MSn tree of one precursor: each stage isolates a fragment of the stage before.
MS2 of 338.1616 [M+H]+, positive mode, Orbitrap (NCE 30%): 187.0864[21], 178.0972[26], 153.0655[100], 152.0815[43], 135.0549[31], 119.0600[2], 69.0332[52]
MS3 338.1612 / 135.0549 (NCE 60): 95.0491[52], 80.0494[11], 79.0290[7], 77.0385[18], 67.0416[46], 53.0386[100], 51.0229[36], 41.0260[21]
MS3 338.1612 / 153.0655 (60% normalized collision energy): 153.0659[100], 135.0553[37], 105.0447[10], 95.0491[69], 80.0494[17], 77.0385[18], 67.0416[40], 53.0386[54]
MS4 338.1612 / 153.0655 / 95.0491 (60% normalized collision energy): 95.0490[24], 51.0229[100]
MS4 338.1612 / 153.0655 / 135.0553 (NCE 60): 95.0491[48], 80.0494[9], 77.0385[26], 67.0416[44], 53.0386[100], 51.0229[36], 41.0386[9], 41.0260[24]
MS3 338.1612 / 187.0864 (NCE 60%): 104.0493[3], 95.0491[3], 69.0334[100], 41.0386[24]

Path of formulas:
C18H20N5O2+, minus C11H13N3O gives C7H7N2O+
C18H20N5O2+, minus C7H9N3O gives C11H11N2O+
Q: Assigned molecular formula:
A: C18H19N5O2
Q: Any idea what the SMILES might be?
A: CC(Cc1nc(-c2ccccc2)no1)NC(=O)c1n[nH]c2c1CCC2
